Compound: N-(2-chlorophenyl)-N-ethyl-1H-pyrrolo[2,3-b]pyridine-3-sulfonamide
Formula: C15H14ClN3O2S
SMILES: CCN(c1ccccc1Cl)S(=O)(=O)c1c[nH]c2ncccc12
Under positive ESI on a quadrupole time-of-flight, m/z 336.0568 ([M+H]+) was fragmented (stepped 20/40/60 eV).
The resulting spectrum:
118.053[100%] = C7H6N2+;336.057[96%] = C15H15ClN3O2S+;140.027[45%] = C7H7ClN+;91.042[14%] = C6H5N+;155.050[13%];133.040[11%];181.007[5%] = C7H5N2O2S+;154.042[4%] = C8H9ClN+;117.045[4%] = C7H5N2+;183.023[3%] = C7H7N2O2S+;135.056[3%];77.039[2%] = C6H5+
Ion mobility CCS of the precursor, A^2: 172.1
